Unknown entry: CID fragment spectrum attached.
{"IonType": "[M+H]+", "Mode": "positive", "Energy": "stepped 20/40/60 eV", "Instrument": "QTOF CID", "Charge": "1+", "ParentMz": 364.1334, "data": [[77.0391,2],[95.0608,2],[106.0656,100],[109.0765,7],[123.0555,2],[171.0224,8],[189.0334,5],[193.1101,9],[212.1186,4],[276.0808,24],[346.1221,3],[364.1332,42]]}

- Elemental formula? C17H21N3O4S
- Identify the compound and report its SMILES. C1Cc2ncc(S(=O)(=O)Nc3ccc(CC(CC)C(=O)O)cc3)n2C1
- Compound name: 2-[(4-{5H,6H,7H-pyrrolo[1,2-a]imidazole-3-sulfonamido}phenyl)methyl]butanoic acid
